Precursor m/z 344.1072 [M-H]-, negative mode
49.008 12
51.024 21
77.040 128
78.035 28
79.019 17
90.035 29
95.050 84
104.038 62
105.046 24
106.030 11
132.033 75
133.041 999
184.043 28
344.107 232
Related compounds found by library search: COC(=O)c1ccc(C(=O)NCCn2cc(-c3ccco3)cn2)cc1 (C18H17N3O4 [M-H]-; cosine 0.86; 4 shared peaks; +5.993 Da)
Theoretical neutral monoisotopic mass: 345.1147
Predicted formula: C17H19N3O3S
Which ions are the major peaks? 133.041 C7H5N2O-; 132.033 C7H4N2O-; 104.038 C6H4N2-
Functional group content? sulfonamide, benzene ring, furan, pyrazole
Assigned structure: Cc1ccc(S(=O)(=O)NCCn2cc(-c3ccco3)cn2)cc1C
MS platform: Orbitrap ID-X, MSn scans merged into one pseudo-MS2
CE: stepped or merged NCE 20/30/40/60
